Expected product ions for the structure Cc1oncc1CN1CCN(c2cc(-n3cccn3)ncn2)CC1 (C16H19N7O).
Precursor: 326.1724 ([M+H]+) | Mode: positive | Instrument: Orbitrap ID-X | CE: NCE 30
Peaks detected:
43.0178;0.02 54.0337;0.20 [C3H4N+] 96.0442;0.66 [C5H6NO+] 188.0931;0.40 [C9H10N5+] 214.1090;0.04 [C11H12N5+] 229.1199;0.05 [C11H13N6+] 231.1354;1.00 [C11H15N6+] 326.1721;0.18 [C16H20N7O+]
